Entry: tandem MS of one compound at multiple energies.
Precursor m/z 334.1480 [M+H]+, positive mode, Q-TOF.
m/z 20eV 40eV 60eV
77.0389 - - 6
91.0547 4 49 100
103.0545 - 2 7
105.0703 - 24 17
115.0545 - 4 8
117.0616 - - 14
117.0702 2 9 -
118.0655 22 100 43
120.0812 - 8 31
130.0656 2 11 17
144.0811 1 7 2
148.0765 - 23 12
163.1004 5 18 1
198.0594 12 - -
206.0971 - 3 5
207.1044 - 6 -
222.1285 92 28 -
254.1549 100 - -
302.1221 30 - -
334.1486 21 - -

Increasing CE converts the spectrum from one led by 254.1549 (C17H20NO+) to one led by 91.0547 (C7H7+).
Give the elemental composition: C18H23NO3S
Top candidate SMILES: S(C)(=O)(=O)Cc1ccccc1NCC(Cc1ccccc1)OC
